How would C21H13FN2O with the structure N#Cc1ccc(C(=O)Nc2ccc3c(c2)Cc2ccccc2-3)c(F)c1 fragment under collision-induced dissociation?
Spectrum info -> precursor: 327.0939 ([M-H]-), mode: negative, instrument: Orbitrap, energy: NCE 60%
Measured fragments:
Mass = 206.0612 120.0252 100.0189 41.9981
Height = 10.3 74.5 100.0 2.1
label = [C14H8NO-] [C7H3FN-] [C7H2N-] [CNO-]
